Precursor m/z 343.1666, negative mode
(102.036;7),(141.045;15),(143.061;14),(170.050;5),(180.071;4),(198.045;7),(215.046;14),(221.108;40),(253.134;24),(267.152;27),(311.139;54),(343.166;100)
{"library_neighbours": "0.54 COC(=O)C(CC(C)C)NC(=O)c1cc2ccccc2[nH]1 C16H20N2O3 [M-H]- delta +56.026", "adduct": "[M-H]-", "neutral_mass": "344.1736", "formula": "C19H24N2O4", "precursor_ion": "C19H23N2O4-", "fragments": "311.139 C18H19N2O3-; 267.152 C17H19N2O-; 253.134 C16H17N2O-; 221.108 C15H13N2-; 215.046 C11H7N2O3-; 198.045 C11H6N2O2-; 143.061 C9H7N2-; 141.045 C9H5N2-", "smiles": "CCOC1CC(CC(=O)Nc2c(C(=O)OC)n(C)c3ccccc23)C1", "instrument": "Bruker timsTOF Pro 2", "collision_energy": "stepped 20/40/60 eV", "ccs": "188.5"}
